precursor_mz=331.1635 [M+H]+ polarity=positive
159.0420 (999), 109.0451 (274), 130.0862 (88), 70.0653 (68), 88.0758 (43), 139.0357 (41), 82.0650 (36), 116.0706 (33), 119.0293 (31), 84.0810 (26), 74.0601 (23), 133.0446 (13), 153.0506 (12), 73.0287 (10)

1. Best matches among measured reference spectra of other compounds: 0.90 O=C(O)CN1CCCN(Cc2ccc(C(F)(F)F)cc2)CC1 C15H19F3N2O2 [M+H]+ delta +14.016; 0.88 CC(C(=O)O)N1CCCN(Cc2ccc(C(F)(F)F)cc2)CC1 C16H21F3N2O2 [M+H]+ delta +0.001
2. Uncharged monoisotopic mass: 330.1555
3. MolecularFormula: C16H21F3N2O2
4. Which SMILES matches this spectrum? O=C(O)CCN1CCCN(Cc2ccc(C(F)(F)F)cc2)CC1
5. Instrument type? Bruker timsTOF Pro 2
6. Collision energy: 60 eV
7. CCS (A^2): 172.6
